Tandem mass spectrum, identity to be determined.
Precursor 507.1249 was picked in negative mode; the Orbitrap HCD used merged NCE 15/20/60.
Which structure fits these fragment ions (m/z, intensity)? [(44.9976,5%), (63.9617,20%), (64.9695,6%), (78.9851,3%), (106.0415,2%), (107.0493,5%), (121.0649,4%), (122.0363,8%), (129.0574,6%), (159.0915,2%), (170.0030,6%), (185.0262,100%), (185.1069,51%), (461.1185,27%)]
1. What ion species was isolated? [M+HCOO]-
2. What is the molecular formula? C22H26N2O5S2
3. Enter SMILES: COc1ccc(S(=O)(=O)C2CS(=O)(=O)CC2NCCc2c[nH]c3ccccc23)cc1C
